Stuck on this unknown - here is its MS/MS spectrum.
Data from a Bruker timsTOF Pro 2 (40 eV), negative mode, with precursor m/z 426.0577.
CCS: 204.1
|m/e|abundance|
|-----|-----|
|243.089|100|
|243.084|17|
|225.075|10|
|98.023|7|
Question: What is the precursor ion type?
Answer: [M-H]-
Question: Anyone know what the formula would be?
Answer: C19H18BrN5O2
Question: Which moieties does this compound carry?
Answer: amide, lactam, benzene ring, pyridine, aryl bromide
Question: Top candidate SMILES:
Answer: O=C(NCCc1nnc2ccccn12)C1CC(=O)N(c2ccc(Br)cc2)C1
